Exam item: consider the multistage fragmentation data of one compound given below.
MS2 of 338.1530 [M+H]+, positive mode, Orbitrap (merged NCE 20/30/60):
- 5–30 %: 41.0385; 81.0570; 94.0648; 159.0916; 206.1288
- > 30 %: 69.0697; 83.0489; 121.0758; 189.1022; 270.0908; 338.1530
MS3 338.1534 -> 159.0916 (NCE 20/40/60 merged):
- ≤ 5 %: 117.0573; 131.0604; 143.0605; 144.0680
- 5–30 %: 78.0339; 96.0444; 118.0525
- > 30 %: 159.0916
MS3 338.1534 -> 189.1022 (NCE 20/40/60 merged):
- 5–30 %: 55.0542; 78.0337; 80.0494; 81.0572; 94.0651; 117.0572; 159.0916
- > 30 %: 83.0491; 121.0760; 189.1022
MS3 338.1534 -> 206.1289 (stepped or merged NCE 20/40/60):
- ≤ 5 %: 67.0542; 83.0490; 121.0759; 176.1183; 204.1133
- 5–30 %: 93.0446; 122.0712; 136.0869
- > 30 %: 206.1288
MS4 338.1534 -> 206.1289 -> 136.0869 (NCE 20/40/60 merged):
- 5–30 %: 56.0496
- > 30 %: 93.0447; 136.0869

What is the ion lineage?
C16H24N3O3S+ -(C6H13NO3S)-> C10H11N2+
C16H24N3O3S+ -(C5H11NO2S)-> C11H13N2O+
{"formula": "C16H23N3O3S", "smiles": "CC1CC(NS(=O)(=O)c2cccc(N3CC4COCC4C3)n2)C1"}
